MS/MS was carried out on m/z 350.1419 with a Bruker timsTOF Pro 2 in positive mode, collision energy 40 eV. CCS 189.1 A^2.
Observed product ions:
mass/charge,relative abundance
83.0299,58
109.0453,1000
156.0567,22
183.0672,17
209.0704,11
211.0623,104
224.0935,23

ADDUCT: [M+H]+
NEUTRAL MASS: 349.1339
FORMULA: C19H16FN5O
PRECURSOR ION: C19H17FN5O+
DIAGNOSTIC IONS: 109.0453 = fluorobenzyl
SMILES: CN(Cc1ccccc1F)C(=O)c1ccc(-n2ncc(C#N)c2N)cc1
